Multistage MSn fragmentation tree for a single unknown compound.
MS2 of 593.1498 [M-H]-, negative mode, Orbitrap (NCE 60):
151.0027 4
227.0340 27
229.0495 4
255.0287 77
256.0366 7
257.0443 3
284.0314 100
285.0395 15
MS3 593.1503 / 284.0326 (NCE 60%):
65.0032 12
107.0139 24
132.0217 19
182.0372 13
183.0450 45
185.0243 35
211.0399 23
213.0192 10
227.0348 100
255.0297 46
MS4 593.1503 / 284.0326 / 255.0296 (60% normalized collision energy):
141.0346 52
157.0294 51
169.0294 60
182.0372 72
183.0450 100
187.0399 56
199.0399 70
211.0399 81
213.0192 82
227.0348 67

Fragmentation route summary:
C27H29O15-, minus C12H21O9 gives C15H8O6-, minus CHO gives C14H7O5-
1. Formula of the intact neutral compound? C27H30O15
2. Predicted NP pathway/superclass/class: Shikimates and Phenylpropanoids; Flavonoids
3. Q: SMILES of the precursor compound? CC1OC(Oc2c(-c3ccc(O)cc3)oc3cc(O)cc(O)c3c2=O)C(OC2OC(CO)C(O)C(O)C2O)C(O)C1O
4. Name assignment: Kaempferol-3-O-glucosyl(1-2)rhamnoside
